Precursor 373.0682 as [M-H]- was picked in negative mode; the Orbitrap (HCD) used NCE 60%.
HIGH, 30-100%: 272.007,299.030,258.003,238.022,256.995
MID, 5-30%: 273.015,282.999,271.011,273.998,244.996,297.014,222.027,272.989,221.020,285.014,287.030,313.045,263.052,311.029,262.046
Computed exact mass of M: 374.0757. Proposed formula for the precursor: C15H13ClF3N4O2-. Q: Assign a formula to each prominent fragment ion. 311.029 C13H8ClF2N3O2-; 273.015 C10H5ClF3N4-. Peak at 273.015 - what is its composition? C10H5ClF3N4-. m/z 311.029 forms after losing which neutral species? C2H5FN. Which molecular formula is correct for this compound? C15H14ClF3N4O2. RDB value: 9. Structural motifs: alcohol; aniline nitrogen; nitrile; pyridine; morpholine; trifluoromethyl; aryl chloride. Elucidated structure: Cc1[nH]c2c(N3CCOC(CO)C3)c(C#N)c(C(F)(F)F)nc2c1Cl.
